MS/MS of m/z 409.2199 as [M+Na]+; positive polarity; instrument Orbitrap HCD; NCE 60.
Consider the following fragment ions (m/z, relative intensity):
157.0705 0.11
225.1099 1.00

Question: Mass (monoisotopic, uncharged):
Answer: 386.2305
Question: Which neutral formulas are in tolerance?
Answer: C20H34O7 (+0.6 ppm), C14H27FN10O2 (+1.1 ppm), C11H28F2N10O3 (-1.8 ppm), C14H35N4O6P (+3.3 ppm); 28 CHNOPSFCl formulas within 5 ppm
Question: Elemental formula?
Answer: C20H34O7
Question: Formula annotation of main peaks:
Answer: 225.1099 C10H18NaO4+
Question: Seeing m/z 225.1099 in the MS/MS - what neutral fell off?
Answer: C10H16O3
Question: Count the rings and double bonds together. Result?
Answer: 4
Question: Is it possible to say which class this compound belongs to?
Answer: Carboxylic acids and derivatives / Dicarboxylic acids and derivatives
Question: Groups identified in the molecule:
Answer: carboxylic acid, ester, alcohol
Question: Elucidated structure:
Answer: CC(O)CC1CCC(C(C)C(=O)OC(C)CC2CCC(C(C)C(=O)O)O2)O1
